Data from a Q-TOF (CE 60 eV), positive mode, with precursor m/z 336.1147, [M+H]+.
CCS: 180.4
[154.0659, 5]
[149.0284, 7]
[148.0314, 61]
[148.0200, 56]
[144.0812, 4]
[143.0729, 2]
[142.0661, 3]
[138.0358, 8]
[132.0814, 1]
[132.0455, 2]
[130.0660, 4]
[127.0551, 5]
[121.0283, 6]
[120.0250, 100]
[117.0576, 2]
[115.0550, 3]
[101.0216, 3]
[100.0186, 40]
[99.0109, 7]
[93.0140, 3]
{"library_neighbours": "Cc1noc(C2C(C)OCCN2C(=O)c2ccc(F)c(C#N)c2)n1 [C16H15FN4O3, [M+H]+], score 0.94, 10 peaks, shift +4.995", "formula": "C19H14FN3O2", "groups": "amide, lactam, nitrile, benzene ring, pyrrolidine, aryl fluoride", "smiles": "c1ccc2c(c1)C1(CCN(C(=O)c3ccc(F)c(C#N)c3)C1)C(=O)N2"}
